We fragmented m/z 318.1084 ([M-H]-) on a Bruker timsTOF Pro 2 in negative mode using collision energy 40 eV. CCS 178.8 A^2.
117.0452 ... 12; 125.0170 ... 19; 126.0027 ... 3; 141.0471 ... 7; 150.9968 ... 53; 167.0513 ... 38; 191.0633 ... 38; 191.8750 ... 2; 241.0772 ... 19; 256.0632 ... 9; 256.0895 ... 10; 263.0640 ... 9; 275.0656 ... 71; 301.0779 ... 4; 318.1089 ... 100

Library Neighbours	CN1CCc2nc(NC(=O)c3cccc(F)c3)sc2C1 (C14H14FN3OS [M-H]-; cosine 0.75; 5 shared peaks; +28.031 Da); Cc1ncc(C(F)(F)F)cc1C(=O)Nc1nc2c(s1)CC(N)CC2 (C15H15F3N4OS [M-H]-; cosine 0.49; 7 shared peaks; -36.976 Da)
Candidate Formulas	C16H18FN3OS (+0.7 ppm), C15H17N3O5 (-3.6 ppm), C18H16F3NO (-8.5 ppm); 50 CHNOPSFCl formulas within 10 ppm
Formula	C16H18FN3OS
Groups	amide, primary amine, benzene ring, thiazole, aryl fluoride
Smiles	CCc1ccc(F)cc1C(=O)Nc1nc2c(s1)CC(N)CC2
